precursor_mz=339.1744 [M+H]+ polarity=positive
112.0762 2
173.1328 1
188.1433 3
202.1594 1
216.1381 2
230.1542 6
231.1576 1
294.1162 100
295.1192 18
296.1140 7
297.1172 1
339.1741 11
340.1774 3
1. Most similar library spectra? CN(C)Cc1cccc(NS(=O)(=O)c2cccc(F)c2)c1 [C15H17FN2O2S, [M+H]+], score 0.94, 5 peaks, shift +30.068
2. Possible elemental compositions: C15H20F2N6O (+1.4 ppm), C17H26N2O3S (+2.1 ppm), C13H26N2O8 (-5.3 ppm), C14H22N6O4 (-9.3 ppm); 44 CHNOPSFCl formulas within 10 ppm
3. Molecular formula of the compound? C17H26N2O3S
4. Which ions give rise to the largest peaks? 294.1162 C15H20NO3S+; 230.1542 C15H20NO+
5. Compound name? N,N-dimethyl-2-oxo-2-[2-(2-phenylethyl)piperidin-1-yl]ethane-1-sulfonamide
6. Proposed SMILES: CN(C)S(=O)(=O)CC(=O)N1CCCCC1CCc1ccccc1
7. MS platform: Bruker timsTOF Pro 2
8. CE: 20 eV
9. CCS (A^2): 172.3
